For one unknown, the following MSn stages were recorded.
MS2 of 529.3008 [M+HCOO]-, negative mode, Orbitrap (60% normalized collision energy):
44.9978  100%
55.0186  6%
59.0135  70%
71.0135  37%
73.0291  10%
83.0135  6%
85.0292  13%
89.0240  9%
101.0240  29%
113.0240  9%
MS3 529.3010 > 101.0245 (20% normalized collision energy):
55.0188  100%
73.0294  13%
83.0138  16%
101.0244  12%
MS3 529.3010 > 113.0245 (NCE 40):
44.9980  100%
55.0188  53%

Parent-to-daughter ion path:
C27H45O10- -(C23H40O7)-> C4H5O3-
C27H45O10- -(C22H40O7)-> C5H5O3-
FORMULA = C26H44O8
SMILES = C12CC(OC3OC(CO)C(O)C(O)C3O)C(=C)C(CCC(C)=CCO)C1(C)CCC(O)C2(C)C
REPORTED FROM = Acanthospermum hispidum
